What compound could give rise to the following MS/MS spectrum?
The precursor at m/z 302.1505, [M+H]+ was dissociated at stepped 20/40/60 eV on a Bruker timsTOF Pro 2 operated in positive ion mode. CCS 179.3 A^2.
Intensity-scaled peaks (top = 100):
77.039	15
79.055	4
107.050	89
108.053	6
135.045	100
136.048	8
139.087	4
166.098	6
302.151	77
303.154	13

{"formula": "C16H19N3O3", "smiles": "Cc1noc(C2CCCN(Cc3ccc(C(=O)O)cc3)C2)n1"}
